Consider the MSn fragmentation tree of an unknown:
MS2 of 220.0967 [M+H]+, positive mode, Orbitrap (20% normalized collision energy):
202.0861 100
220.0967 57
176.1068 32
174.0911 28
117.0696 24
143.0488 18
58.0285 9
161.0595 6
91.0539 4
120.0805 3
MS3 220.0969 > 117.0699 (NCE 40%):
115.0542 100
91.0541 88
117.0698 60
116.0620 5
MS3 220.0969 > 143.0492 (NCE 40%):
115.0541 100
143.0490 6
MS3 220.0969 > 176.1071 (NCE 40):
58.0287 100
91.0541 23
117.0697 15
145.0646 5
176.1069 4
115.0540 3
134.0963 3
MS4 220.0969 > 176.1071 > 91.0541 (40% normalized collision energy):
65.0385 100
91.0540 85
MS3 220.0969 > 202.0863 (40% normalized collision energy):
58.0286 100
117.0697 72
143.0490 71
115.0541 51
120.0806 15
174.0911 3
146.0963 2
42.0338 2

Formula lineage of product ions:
C12H14NO3+ -(C3H5NO3)-> C9H9+
C12H14NO3+ -(C2H7NO2)-> C10H7O+
C12H14NO3+ -(CO2)-> C11H14NO+ -(C4H7NO)-> C7H7+
C12H14NO3+ -(H2O)-> C12H12NO2+
Formula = C12H13NO3
Smiles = CN1C(=O)CC(C(=O)O)C1c1ccccc1
